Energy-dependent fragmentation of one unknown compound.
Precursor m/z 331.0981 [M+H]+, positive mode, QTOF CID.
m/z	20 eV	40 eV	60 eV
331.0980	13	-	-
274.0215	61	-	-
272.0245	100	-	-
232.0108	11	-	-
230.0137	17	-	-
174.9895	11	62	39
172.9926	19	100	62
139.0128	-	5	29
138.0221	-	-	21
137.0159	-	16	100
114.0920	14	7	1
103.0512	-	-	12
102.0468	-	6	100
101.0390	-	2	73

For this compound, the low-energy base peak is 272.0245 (C12H12Cl2NO2+) and the high-energy base peak is 102.0468 (C8H6+).
- Empirical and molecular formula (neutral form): C15H20Cl2N2O2
- Which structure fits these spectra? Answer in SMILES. C(CNC(=O)C(C)c1c(Cl)cccc1Cl)C(=O)NC(C)C
